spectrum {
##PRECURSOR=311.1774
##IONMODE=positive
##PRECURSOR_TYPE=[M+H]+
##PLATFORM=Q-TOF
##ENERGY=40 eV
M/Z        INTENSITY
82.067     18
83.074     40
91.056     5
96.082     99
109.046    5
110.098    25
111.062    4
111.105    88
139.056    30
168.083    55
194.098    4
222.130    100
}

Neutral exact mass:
310.1693
Identify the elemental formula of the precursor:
C16H24FN2O3+
What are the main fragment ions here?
222.130 C13H17FNO+, 168.083 C9H11FNO+, 111.105 C7H13N+, 96.082 C6H10N+, 83.074 C5H9N+
m/z 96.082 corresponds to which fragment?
C6H10N+
Neutral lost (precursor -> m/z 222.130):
C3H7NO2
Are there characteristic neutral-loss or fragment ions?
109.046 = fluorobenzyl
Which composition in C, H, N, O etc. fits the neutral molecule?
C16H23FN2O3
Unsaturation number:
6
Anyone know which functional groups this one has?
carboxylic acid; tertiary amine; benzene ring; piperidine; aryl fluoride
Output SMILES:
CN(CC(=O)O)C1CCN(CCOc2ccccc2F)CC1
